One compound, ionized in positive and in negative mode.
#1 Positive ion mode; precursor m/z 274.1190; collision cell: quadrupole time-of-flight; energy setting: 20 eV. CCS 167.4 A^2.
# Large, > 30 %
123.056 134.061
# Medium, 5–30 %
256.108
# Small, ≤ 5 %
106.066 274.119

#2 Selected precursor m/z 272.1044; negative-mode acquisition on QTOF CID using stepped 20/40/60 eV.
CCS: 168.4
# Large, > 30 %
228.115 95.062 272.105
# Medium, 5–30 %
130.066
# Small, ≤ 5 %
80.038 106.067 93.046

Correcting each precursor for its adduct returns 273.1117 from 274.1190 as [M+H]+, 273.1117 from 272.1044 as [M-H]-.
- Candidate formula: C14H15N3O3
- Annotate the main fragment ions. from the [M+H]+ precursor, 256.108 C14H14N3O2+, 134.061 C8H8NO+, 123.056 C6H7N2O+, 106.066 C7H8N+
- Annotated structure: CCc1cc(C(=O)Nc2ccc(C)c(C(=O)O)c2)n[nH]1
- Name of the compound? 5-(5-ethyl-1H-pyrazole-3-amido)-2-methylbenzoic acid
